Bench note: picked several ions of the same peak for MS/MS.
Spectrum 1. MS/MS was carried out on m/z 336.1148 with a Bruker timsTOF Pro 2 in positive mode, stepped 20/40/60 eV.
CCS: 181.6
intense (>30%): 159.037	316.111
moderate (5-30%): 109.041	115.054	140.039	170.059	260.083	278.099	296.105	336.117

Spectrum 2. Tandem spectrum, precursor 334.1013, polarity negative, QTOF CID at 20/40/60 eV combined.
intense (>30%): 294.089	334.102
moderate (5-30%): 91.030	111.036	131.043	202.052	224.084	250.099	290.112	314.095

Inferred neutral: 335.1075 from 336.1148 as [M+H]+; 335.1086 from 334.1013 as [M-H]-
State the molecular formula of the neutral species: C16H15F2N3O3. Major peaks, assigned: from the [M+H]+ precursor, 316.111 C16H15FN3O3+, 296.105 C16H14N3O3+, 170.059 C11H8NO+, 159.037 C6H5F2N2O+, 115.054 C9H7+. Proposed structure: Cn1ncc(C(=O)Nc2ccc(C3CC3C(=O)O)cc2)c1C(F)F.
